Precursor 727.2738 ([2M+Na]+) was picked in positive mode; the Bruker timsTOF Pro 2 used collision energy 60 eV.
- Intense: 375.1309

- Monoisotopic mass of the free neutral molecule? 352.1423
- Anyone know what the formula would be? C20H20N2O4
- Fragmentation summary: 375.1309 C20H20N2NaO4+
